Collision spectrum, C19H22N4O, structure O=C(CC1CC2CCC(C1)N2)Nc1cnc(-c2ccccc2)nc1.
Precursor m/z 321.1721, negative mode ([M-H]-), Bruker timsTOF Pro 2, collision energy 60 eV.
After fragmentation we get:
over 30%: 170.0724, 143.0614
5 to 30%: 210.0674
Collision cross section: 188.5
